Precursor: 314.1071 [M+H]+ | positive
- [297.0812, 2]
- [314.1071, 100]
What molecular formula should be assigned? C15H15N5OS
Which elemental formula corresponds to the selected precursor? C15H16N5OS+
What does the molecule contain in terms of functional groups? thiophene; pyrimidine
Which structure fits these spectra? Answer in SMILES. Cc1nc2c(c(=O)[nH]1)CN(c1ncnc3sc(C)c(C)c13)C2
Which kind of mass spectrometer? Orbitrap ID-X
CE: NCE 20%
